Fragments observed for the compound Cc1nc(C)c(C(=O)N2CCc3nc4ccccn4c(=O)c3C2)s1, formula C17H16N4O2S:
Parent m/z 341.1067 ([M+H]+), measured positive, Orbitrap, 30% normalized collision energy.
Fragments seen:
{"ms2": [[140.0163, 100, "C6H6NOS+"], [173.0709, 84, "C10H9N2O+"], [185.0709, 58, "C11H9N2O+"], [341.1064, 49, "C17H17N4O2S+"], [228.0768, 44, "C12H10N3O2+"], [157.0759, 4, "C10H9N2+"], [184.0870, 3, "C11H10N3+"], [131.0602, 3, "C8H7N2+"], [203.0812, 2]]}
